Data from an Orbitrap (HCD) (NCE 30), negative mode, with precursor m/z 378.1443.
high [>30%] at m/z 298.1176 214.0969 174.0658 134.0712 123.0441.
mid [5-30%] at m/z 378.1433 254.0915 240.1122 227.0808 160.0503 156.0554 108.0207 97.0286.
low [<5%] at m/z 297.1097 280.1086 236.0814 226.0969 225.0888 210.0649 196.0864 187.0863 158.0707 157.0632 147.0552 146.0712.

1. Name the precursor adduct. [M-H]-
2. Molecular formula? C21H21N3O4
3. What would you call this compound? N-[3-cyano-1-(2-furylmethyl)-4,5-dimethyl-1H-pyrrol-2-yl]-2-(2-methoxyphenoxy)acetamide
4. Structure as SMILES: COc1ccccc1OCC(=O)Nc1c(C#N)c(C)c(C)n1Cc1ccco1
